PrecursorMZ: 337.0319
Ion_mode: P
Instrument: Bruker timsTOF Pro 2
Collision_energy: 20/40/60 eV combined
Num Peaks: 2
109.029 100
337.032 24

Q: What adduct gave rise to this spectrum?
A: [M+H]+
Q: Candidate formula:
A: C14H12N2O4S2
Q: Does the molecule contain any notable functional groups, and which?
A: amide, sulfone, benzene ring, furan, thiazole
Q: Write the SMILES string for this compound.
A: Cc1ccc(C(=O)Nc2nc3ccc(S(C)(=O)=O)cc3s2)o1
